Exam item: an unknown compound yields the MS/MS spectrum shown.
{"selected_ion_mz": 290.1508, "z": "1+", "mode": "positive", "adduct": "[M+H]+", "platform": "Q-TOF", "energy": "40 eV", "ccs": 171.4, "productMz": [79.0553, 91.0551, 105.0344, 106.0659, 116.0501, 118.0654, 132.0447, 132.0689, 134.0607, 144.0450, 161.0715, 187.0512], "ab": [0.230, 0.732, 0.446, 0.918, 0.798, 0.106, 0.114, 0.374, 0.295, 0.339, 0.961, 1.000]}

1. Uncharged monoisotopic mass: 289.1426
2. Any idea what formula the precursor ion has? C15H20N3O3+
3. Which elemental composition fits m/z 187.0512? C10H7N2O2+
4. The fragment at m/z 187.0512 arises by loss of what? C5H13NO
5. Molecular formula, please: C15H19N3O3
6. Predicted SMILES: CCC(CCO)NC(=O)Nc1cc(-c2ccccc2)on1
